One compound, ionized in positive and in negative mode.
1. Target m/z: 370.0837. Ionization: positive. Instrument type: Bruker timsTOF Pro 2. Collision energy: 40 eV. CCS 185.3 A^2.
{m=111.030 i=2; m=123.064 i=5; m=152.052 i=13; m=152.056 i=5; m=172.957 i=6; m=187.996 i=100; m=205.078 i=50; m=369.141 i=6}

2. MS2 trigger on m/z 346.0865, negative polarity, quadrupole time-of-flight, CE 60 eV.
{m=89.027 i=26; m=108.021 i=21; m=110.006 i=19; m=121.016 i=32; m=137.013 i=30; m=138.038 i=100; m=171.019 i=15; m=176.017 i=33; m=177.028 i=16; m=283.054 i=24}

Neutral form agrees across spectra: 347.0945 from 370.0837 as [M+Na]+, 347.0938 from 346.0865 as [M-H]-.
Empirical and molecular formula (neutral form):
C16H17N3O4S
Which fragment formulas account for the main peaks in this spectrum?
from the [M+Na]+ precursor, 205.078 C9H14N2NaS+; 187.996 C7H3NNaO4+; 152.052 C8H10NS+
Candidate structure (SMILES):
CN(Cc1nc2c(s1)CCCC2)C(=O)c1cccc([N+](=O)[O-])c1O
